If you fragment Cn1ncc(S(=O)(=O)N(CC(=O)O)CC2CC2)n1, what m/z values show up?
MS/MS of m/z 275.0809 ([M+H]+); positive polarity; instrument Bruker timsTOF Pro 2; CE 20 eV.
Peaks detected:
strong (>30%): 175.0289
medium (5-30%): 114.0555 129.0790 146.0025
weak (<5%): 84.0816 98.0607 144.0660 221.0344 229.0767
